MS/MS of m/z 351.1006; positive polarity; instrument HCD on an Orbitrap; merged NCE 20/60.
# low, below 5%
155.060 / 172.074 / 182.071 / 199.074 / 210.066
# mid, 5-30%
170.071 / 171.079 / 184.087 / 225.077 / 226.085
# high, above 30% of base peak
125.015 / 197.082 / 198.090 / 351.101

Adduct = [M+H]+
Candidate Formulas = C14H20F2N2O2S2 (-0.3 ppm), C19H15ClN4O (-0.3 ppm), C11H21F2O8P (-2.5 ppm); 56 CHNOPSFCl formulas within 5 ppm
Formula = C19H15ClN4O
Fragments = 226.085 C12H10N4O+, 225.077 C12H9N4O+, 198.090 C11H10N4+, 197.082 C11H9N4+, 125.015 C7H6Cl+
Smiles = Nc1n[nH]c2cc(-c3ccc(=O)n(Cc4cccc(Cl)c4)c3)ccc12
